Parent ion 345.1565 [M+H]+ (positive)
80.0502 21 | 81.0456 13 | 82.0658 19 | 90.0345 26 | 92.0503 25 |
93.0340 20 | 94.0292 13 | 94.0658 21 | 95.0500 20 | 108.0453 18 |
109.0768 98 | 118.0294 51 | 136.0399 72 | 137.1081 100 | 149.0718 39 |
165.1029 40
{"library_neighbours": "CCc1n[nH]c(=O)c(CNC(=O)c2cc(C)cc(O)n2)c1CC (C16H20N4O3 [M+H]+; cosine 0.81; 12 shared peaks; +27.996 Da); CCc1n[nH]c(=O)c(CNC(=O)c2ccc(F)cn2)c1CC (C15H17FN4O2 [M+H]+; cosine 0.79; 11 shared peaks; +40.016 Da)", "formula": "C17H20N4O4", "fragments": "137.1081 C8H13N2+; 136.0399 C7H6NO2+; 109.0768 C6H9N2+", "name": "6-{[(5,6-diethyl-3-oxo-2,3-dihydropyridazin-4-yl)methyl]carbamoyl}-2-methylpyridine-3-carboxylic acid", "smiles": "CCc1n[nH]c(=O)c(CNC(=O)c2ccc(C(=O)O)c(C)n2)c1CC", "instrument": "Bruker timsTOF Pro 2", "collision_energy": "60 eV", "ccs": "185.2"}
